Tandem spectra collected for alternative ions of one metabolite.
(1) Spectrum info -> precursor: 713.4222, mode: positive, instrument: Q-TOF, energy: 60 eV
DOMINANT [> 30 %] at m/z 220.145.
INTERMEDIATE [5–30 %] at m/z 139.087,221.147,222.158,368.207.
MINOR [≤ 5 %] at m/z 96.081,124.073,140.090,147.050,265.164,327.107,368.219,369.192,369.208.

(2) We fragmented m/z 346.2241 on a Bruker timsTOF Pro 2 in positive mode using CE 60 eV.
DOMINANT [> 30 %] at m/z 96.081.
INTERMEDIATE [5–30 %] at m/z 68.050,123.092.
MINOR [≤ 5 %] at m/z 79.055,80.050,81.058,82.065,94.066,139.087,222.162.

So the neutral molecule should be 345.2165 from 713.4222 as [2M+Na]+; 345.2168 from 346.2241 as [M+H]+.
FORMULA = C18H27N5O2
FRAGMENTS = from the [2M+Na]+ precursor, 368.207 C18H27N5NaO2+; 220.145 C12H18N3O+; 139.087 C7H11N2O+
SMILES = n1c(CN2CCCCC2c2nnc(C3CCC3)o2)noc1C(C)(C)C
